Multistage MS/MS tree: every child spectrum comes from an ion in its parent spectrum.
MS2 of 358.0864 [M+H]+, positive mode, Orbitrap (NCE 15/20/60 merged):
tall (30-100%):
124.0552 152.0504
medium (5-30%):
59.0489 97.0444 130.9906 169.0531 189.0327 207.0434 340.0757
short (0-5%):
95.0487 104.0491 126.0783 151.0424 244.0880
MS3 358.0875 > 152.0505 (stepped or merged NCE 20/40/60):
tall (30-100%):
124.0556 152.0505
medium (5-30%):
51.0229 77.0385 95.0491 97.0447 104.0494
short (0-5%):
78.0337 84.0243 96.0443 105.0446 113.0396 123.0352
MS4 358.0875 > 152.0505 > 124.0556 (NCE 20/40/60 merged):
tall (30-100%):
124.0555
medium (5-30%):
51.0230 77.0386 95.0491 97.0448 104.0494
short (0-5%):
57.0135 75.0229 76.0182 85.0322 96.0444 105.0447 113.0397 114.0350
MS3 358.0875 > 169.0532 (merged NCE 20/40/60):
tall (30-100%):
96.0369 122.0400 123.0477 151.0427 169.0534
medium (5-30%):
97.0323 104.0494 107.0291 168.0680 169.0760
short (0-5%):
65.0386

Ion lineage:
C14H17FN3O5S+ -(C6H10N2O4S)-> C8H7FNO+ -(CO)-> C7H7FN+
formula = C14H16FN3O5S
smiles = C(=O)(O)c1c(C)ccc(F)c1NS(=O)(=O)c1cnn(CCOC)c1
name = 3-fluoro-2-[1-(2-methoxyethyl)-1H-pyrazole-4-sulfonamido]-6-methylbenzoic acid
